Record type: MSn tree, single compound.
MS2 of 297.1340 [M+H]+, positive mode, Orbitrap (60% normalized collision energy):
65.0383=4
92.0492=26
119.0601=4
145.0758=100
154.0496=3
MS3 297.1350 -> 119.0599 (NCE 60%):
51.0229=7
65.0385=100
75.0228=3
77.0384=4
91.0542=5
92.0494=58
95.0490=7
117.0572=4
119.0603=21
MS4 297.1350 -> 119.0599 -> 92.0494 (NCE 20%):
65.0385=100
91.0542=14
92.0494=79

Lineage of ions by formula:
C16H17N4O2+ -(C9H10N2O2)-> C7H7N2+ -(CHN)-> C6H6N+
- Candidate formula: C16H16N4O2
- What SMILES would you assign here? CC(NC(=O)c1cc(C2CC2)on1)c1nc2ccccc2[nH]1
